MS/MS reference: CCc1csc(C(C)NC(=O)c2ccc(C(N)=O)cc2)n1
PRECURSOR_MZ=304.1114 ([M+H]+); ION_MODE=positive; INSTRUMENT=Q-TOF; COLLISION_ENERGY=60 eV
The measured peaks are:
75.0230, 121 C6H3+ | 87.0265, 90 | 103.0183, 453 C7H3O+ | 120.0453, 60 C7H6NO+ | 125.0299, 999 C6H7NS+ | 140.0534, 504 C7H10NS+ | 148.0399, 79 C8H6NO2+
CCS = 175.6
